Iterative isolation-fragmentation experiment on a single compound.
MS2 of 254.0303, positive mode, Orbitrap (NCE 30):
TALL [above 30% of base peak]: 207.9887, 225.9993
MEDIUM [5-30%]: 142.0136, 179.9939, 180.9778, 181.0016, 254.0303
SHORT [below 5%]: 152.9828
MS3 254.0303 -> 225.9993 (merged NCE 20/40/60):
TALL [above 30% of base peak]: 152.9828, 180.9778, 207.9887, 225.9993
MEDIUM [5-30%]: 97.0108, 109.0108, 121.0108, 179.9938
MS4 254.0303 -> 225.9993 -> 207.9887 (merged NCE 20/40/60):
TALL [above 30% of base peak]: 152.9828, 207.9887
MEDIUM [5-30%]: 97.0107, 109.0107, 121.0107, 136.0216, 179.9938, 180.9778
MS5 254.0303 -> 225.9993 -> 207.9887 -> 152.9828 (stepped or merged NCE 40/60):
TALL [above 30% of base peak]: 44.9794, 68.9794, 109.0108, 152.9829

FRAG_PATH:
C11H12NO2S2+ -(C2H4)-> C9H8NO2S2+ -(H2O)-> C9H6NOS2+ -(C2HNO)-> C7H5S2+
{"adduct": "[M+H]+", "formula": "C11H11NO2S2", "smiles": "CCOC(=O)c1c(-c2cccs2)csc1N"}
